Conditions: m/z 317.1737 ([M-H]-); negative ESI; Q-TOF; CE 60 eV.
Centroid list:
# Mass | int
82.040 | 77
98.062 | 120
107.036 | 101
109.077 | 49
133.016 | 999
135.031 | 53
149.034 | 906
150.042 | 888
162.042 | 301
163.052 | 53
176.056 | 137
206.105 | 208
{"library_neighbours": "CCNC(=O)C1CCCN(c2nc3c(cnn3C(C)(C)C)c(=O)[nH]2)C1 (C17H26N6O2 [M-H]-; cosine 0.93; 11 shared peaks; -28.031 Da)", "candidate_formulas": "C15H22N6O2 (+1.7 ppm), C12H26ClF3N4 (+3.7 ppm), C10H23ClN10 (+4.4 ppm), C17H31ClOS (+8.1 ppm); 24 CHNOPSFCl formulas within 10 ppm", "formula": "C15H22N6O2", "fragments": "206.105 C9H12N5O-; 176.056 C7H6N5O-; 162.042 C6H4N5O-; 150.042 C5H4N5O-; 133.016 C5HN4O-", "rdbe": "8", "smiles": "C(C)(C)(C)n1ncc2c(=O)[nH]c(N3CCCC(C(N)=O)C3)nc21"}
